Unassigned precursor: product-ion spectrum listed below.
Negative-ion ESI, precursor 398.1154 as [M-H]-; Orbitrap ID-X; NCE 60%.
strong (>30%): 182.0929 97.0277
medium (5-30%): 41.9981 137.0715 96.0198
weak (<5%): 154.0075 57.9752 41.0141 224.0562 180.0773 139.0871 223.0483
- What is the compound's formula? C18H20F3N3O2S
- Propose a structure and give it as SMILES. NC(C(=O)Nc1ncc(Cc2ccc(C(F)(F)F)cc2)s1)C1CCOCC1
